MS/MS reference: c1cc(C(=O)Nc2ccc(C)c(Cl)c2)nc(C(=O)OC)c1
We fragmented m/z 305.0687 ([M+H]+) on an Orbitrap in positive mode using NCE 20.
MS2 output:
140.0338  28, 182.0444  35, 245.0478  8, 273.0427  12, 287.0584  100, 305.0691  67
